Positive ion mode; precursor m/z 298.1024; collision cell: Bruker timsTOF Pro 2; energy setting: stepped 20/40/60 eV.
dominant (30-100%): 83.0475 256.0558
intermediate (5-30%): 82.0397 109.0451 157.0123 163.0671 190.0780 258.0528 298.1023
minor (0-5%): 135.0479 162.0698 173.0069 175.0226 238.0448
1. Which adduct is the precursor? [M+H]+
2. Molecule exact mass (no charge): 297.0947
3. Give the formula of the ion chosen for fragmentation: C13H17FN3O2S+
4. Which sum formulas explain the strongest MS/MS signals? 256.0558 C10H11FN3O2S+, 109.0451 C7H6F+, 82.0397 C3H4N3+
5. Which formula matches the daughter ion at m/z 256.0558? C10H11FN3O2S+
6. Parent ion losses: C3H6 (propene) to 256.0558
7. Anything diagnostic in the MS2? 109.0451 = fluorobenzyl
8. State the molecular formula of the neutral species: C13H16FN3O2S
9. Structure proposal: Cc1ccc(F)c(S(=O)(=O)Nc2ccnn2C(C)C)c1
